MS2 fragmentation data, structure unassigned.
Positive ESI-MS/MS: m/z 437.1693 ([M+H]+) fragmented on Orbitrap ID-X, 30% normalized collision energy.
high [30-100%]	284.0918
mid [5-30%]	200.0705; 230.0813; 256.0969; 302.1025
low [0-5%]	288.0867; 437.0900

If [M+H]+ is correct, the neutral compound is 437.1693 - 1.0073 = 436.1620 Da.
Mass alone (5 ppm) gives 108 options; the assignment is C24H24N2O6, error -3.2 ppm, RDBE 14.
Observed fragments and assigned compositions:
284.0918 C16H14NO4+, loss of C8H11NO2
256.0969 C15H14NO3+, loss of C9H11NO3
Conclusion: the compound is COc1ccc(NC(=O)c2cccc(C(=O)Nc3ccc(OC)cc3OC)c2)c(OC)c1, formula C24H24N2O6.
